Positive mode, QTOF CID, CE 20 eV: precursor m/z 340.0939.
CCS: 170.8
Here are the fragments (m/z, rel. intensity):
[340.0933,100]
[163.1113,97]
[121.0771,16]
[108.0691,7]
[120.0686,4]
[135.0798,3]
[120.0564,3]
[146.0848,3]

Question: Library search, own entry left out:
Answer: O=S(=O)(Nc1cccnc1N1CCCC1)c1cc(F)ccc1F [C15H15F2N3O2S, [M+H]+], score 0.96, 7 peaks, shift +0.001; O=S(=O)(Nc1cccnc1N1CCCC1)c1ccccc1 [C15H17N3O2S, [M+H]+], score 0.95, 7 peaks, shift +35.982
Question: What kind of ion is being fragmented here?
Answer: [M+H]+
Question: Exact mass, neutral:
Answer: 339.0853
Question: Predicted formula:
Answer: C15H15F2N3O2S
Question: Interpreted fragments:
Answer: 120.0686 C7H8N2+
Question: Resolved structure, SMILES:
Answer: c1c(F)ccc(S(=O)(=O)Nc2cccnc2N2CCCC2)c1F
Question: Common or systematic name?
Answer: 2,4-difluoro-N-[2-(pyrrolidin-1-yl)pyridin-3-yl]benzene-1-sulfonamide
